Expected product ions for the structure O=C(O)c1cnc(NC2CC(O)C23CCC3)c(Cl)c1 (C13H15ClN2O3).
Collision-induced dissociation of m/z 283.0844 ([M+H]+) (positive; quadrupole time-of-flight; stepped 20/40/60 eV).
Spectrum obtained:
strong (>30%): 173.012 [C6H6ClN2O2+] 283.085 [C13H16ClN2O3+]
medium (5-30%): 127.007 [C5H4ClN2+] 155.002 [C6H4ClN2O+] 199.027 [C8H8ClN2O2+] 265.074 [C13H14ClN2O2+]
weak (<5%): 77.039 [C6H5+] 91.055 [C7H7+] 93.070 [C7H9+] 111.996 [C5H3ClN+] 185.012 [C7H6ClN2O2+]
CCS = 165.7
